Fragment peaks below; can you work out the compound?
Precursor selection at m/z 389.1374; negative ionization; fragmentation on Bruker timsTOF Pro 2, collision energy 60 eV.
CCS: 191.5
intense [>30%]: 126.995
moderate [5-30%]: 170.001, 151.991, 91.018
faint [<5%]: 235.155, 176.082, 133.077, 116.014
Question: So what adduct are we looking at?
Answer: [M-H]-
Question: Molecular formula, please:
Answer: C19H23ClN4O3
Question: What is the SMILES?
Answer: CC(C)NC(=O)c1cnn2c1CC(CNC(=O)c1cc(Cl)ccc1O)CC2
